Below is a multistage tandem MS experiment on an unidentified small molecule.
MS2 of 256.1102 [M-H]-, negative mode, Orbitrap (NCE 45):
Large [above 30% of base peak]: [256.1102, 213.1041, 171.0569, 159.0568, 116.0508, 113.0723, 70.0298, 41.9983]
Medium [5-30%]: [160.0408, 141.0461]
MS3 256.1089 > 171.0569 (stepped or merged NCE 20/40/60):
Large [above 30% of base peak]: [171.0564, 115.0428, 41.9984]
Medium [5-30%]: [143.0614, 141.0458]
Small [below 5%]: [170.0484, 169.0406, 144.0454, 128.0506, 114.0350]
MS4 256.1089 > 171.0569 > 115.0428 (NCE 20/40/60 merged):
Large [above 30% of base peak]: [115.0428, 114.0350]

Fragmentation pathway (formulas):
C14H14N3O2- -(C4H7NO)-> C10H7N2O- -(C2H2NO)-> C8H5N-
formula: C14H15N3O2
smiles: NC(=O)C1CCN(C(=O)c2ccc3[nH]ccc3c2)C1
